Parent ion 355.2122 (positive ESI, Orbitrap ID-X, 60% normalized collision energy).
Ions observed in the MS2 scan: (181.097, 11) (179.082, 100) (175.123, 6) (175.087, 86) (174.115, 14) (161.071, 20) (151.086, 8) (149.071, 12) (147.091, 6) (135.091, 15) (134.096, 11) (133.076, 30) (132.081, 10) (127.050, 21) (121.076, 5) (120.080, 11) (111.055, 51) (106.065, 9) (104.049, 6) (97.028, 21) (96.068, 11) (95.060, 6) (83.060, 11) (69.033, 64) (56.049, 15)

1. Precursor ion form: [M+H]+
2. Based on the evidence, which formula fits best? C20H26N4O2
3. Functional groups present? amide, aniline nitrogen, benzene ring, imidazole
4. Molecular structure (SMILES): Cn1ccnc1C1OCCC1C(=O)N1CCCN(c2ccccc2)CC1
